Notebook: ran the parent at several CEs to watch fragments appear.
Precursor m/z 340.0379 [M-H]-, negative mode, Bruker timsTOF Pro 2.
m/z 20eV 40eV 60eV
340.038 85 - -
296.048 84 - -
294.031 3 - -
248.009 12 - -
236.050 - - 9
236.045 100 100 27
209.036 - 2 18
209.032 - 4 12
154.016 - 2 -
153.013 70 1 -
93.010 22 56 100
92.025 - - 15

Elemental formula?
C14H10F3N3O2S
Deduced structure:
O=C(Nc1cccc(C(F)(F)F)c1)c1cnc2n(c1=O)CCS2
